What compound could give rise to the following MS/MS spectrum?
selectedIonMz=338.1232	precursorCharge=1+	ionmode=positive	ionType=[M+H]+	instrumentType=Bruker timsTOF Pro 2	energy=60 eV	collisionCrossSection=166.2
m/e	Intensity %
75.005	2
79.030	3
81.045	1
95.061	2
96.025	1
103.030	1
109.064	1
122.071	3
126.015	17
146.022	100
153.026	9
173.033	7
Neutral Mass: 337.1150
Precursor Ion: C15H15F3N5O+
Fragments: 173.033 C7H4F3N2+, 153.026 C7H3F2N2+, 146.022 C6H3F3N+, 126.015 C6H2F2N+
Formula: C15H14F3N5O
Rdbe: 10
Groups: amide; aniline nitrogen; pyridine; piperazine; trifluoromethyl
Smiles: O=C(c1ncccc1C(F)(F)F)N1CCN(c2cnccn2)CC1
